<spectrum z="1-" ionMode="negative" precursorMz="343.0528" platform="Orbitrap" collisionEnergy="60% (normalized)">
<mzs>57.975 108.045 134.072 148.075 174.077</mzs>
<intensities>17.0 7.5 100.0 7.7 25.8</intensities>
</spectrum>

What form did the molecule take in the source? [M-H]-. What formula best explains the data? C15H13ClN6S. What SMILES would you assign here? C(C)(C)c1cc(-c2nnc3sc(-c4ccccc4Cl)nn23)n[nH]1.
